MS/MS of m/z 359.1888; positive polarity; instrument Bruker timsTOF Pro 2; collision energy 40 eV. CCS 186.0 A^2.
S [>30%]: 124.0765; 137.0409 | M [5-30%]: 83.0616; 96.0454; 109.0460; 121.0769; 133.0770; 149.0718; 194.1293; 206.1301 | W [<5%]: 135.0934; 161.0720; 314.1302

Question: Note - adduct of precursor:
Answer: [M+H]+
Question: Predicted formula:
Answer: C19H23FN4O2
Question: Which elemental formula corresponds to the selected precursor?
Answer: C19H24FN4O2+
Question: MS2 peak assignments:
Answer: 314.1302 C17H17FN3O2+; 194.1293 C10H16N3O+; 137.0409 C8H6FO+; 109.0460 C7H6F+; 83.0616 C4H7N2+
Question: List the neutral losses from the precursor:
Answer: C2H7N (dimethylamine or ethylamine) to 314.1302
Question: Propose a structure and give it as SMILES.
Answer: C1(CNC(=O)c2cc(F)ccc2C)CC(=O)N(CC)C1c1nccn1C
Question: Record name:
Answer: N-{[(2R,3S)-1-ethyl-2-(1-methyl-1H-imidazol-2-yl)-5-oxopyrrolidin-3-yl]methyl}-5-fluoro-2-methylbenzamide
